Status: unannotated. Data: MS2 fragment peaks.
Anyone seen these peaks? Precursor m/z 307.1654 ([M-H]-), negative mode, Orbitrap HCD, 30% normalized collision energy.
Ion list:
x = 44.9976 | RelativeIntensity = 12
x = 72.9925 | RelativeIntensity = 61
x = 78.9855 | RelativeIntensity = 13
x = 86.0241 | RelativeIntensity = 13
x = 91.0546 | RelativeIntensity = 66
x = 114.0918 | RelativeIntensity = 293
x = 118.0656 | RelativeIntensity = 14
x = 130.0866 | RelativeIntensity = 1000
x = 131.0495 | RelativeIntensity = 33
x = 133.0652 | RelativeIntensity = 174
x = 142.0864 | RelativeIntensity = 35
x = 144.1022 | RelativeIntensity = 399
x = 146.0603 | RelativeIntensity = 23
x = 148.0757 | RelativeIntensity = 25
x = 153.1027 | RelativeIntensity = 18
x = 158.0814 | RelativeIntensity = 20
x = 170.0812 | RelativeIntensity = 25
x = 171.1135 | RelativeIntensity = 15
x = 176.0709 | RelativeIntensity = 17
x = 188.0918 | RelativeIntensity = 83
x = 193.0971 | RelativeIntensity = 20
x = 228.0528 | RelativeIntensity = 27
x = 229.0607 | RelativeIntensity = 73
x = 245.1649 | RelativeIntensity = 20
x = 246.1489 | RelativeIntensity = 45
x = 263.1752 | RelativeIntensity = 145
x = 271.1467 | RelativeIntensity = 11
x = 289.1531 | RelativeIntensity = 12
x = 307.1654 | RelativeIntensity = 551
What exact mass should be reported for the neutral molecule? 308.1736
What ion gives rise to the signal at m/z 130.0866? C6H12NO2-
Neutral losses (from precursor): CO2 (carbon dioxide) to 263.1752
What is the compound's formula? C16H24N2O4
Compute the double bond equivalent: 6
Assign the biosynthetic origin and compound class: Amino acids and Peptides; Small peptides; Dipeptides
Proposed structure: CC(C)CC(NC(=O)C(O)C(N)Cc1ccccc1)C(=O)O
Library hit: Bestatin
Source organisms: Streptomyces olivoreticuli, Streptomyces abikoensis
